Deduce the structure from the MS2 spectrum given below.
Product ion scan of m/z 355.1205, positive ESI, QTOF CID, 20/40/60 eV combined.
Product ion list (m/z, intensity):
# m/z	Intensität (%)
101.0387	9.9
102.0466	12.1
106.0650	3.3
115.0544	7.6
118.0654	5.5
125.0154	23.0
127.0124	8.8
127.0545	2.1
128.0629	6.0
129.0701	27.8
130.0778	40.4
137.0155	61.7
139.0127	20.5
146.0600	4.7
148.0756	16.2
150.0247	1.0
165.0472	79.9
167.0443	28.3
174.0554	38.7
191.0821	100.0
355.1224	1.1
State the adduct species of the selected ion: [M+H]+. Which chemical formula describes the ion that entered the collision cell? C20H20ClN2O2+. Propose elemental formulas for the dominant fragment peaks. 191.0821 C10H11N2O2+, 165.0472 C10H10Cl+, 137.0155 C8H6Cl+. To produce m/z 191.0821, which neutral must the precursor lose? C10H9Cl. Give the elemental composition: C20H19ClN2O2. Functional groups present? amide; lactam; benzene ring; aryl chloride. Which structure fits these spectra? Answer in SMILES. O=C1CCc2cc(C(=O)NC3(c4ccc(Cl)cc4)CCC3)ccc2N1.
